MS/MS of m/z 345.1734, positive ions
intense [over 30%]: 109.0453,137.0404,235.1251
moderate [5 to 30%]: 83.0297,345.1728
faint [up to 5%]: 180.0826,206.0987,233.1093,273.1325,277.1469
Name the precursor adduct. [M+H]+
Possible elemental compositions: C12H27Cl2FN6 (+0.9 ppm), C20H25ClN2O (+1.7 ppm), C18H21FN4O2 (+3.7 ppm), C21H20N4O (+7.0 ppm), C11H18F2N10O (+8.2 ppm); 51 CHNOPSFCl formulas within 10 ppm
State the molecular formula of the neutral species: C18H21FN4O2
Ion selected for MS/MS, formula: C18H22FN4O2+
What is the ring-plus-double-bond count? 10
State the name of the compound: 1-[(5-cyclopropyl-1,2,4-oxadiazol-3-yl)methyl]-4-(5-fluoro-2-methylbenzoyl)piperazine
Structure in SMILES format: C1CC1c1nc(CN2CCN(C(=O)c3cc(F)ccc3C)CC2)no1
Instrument: Bruker timsTOF Pro 2
Collision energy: stepped 20/40/60 eV
CCS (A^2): 190.0
